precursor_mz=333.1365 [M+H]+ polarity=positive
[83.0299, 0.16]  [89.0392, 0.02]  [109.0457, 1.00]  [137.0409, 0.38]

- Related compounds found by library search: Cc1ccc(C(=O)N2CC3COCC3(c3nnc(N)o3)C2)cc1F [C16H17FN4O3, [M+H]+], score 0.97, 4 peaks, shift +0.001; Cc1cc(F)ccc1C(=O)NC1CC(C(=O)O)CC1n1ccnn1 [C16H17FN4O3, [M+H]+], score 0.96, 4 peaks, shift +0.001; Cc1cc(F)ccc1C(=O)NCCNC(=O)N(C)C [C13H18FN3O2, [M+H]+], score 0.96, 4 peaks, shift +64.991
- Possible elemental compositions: C18H21ClN2O2 (+0.2 ppm), C16H17FN4O3 (+2.3 ppm), C10H18FN8O2P (+5.4 ppm), C21H17FN2O (-9.8 ppm); 67 CHNOPSFCl formulas within 10 ppm
- Molecular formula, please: C16H17FN4O3
- Top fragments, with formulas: 137.0409 C8H6FO+, 109.0457 C7H6F+
- Are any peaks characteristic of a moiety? 109.0457 = fluorobenzyl
- In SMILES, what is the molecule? Cc1cc(F)ccc1C(=O)N1CC2COCC2(c2nnc(N)o2)C1
- Which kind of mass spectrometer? Bruker timsTOF Pro 2
- Collision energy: 60 eV
- CCS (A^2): 173.8
